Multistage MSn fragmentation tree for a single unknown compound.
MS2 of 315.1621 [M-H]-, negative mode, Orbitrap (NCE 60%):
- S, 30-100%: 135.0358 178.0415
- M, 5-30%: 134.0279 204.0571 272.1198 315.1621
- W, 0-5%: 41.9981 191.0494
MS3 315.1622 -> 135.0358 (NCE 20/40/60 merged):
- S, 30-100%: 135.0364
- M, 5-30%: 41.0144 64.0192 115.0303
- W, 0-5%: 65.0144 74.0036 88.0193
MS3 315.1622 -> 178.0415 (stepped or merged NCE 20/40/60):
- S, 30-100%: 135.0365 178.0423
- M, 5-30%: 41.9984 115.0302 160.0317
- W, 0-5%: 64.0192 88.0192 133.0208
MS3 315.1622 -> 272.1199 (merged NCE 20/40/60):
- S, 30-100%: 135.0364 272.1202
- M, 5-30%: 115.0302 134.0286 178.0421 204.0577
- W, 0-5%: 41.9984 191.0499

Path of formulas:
C17H20FN4O- -(C10H16N2O)-> C7H4FN2-
C17H20FN4O- -(C2H5N)-> C15H15FN3O-
{"formula": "C17H21FN4O", "smiles": "CN1CCC2(CCCN2C(=O)c2cc(F)cc3[nH]cnc23)CC1"}
